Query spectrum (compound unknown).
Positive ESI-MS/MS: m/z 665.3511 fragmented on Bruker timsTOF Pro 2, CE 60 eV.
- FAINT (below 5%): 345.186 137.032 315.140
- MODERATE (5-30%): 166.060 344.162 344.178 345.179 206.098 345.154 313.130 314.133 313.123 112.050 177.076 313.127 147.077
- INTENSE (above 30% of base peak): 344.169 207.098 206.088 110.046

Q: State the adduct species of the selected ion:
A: [2M+Na]+
Q: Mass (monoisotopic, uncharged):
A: 321.1801
Q: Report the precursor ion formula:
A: C30H46N10NaO6+
Q: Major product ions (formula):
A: 344.169 C15H23N5NaO3+; 166.060 C5H9N3NaO2+; 112.050 C4H6N3O+
Q: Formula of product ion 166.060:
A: C5H9N3NaO2+
Q: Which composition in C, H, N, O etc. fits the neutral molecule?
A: C15H23N5O3
Q: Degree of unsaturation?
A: 7
Q: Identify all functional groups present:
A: amide; urea; pyridine; pyrrolidine
Q: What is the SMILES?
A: CNC(=O)NCC(=O)N1CCC(Oc2cccnc2N(C)C)C1
